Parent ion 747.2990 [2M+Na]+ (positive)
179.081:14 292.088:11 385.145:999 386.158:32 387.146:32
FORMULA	C18H20F2N4O2
SMILES	Cc1ccc(C(=O)NCC2CC2)cc1NC(=O)c1ccnn1CC(F)F
INSTRUMENT	Bruker timsTOF Pro 2
COLLISION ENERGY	60 eV
CCS	265.5
